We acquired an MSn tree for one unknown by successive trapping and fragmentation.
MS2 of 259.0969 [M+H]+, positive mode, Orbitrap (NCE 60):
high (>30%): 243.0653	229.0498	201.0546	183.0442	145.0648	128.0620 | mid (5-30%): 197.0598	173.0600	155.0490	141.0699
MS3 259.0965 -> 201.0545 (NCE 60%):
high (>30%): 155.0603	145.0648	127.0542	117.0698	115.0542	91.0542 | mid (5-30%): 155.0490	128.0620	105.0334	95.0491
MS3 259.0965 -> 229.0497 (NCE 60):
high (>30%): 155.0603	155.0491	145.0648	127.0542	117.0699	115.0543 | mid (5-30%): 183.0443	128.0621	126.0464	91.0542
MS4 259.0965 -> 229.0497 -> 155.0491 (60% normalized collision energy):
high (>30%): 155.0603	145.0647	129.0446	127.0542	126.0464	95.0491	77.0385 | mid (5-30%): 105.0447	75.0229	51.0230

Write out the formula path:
C15H15O4+ -(C3H6O)-> C12H9O3+
C15H15O4+ -(C2H6)-> C13H9O4+ -(C2H2O3)-> C11H7O+
Suggest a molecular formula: C15H14O4
Proposed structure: COc1c2c(cc3ccc(=O)oc13)C=CC(C)(C)O2
Annotated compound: Luvangetin
